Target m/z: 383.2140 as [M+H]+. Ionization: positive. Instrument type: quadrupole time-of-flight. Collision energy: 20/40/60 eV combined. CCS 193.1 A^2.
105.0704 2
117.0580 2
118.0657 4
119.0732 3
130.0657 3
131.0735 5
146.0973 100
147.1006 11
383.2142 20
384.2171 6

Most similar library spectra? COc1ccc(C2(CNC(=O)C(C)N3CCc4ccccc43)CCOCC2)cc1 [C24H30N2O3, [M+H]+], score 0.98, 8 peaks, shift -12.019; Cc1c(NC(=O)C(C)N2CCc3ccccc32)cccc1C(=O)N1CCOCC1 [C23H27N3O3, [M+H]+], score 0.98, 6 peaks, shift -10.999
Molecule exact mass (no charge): 382.2057
What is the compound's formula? C23H27FN2O2
Main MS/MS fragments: 118.0657 C8H8N+
Any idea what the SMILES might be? CC(C(=O)NCC1(c2ccc(F)cc2)CCOCC1)N1CCc2ccccc21
